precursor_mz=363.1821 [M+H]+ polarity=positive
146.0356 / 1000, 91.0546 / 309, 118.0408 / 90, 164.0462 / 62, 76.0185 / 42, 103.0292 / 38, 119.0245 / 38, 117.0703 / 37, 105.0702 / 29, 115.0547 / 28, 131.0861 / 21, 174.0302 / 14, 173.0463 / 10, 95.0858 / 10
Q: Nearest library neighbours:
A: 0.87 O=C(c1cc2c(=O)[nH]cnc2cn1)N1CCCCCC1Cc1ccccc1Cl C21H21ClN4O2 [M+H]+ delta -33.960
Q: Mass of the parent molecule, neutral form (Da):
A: 362.1743
Q: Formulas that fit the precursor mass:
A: C21H22N4O2 (+1.5 ppm), C16H28FN2O4P (-6.2 ppm), C11H26N10S2 (-9.7 ppm); 68 CHNOPSFCl formulas within 10 ppm
Q: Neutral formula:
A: C21H22N4O2
Q: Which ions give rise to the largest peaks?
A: 146.0356 C7H4N3O+; 118.0408 C6H4N3+; 117.0703 C9H9+; 91.0546 C7H7+
Q: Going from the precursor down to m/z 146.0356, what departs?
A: C14H19NO
Q: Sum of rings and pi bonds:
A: 13
Q: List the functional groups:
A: amide; benzene ring; pyridine; pyrimidine
Q: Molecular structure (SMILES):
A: c1(=O)[nH]cnc2cnc(C(=O)NCC3CCC(c4ccccc4)CC3)cc12
Q: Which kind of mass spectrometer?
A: Bruker timsTOF Pro 2
Q: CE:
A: 60 eV
Q: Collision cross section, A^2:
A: 201.5
